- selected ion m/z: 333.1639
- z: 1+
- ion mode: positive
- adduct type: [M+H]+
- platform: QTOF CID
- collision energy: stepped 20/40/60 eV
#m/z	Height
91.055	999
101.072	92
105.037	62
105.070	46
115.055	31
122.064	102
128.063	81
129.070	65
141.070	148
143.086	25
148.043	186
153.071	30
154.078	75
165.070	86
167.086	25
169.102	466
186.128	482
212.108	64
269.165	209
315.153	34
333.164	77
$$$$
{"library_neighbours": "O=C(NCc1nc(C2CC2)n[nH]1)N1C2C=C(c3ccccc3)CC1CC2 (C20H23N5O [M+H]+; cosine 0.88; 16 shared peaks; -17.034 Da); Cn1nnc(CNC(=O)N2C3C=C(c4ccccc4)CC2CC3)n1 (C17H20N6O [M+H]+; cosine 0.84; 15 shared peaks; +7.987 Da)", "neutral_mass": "332.1558", "formula": "C18H24N2O2S", "name": "N-(1-methanesulfinylpropan-2-yl)-3-phenyl-8-azabicyclo[3.2.1]oct-2-ene-8-carboxamide", "smiles": "CC(CS(C)=O)NC(=O)N1C2C=C(c3ccccc3)CC1CC2"}
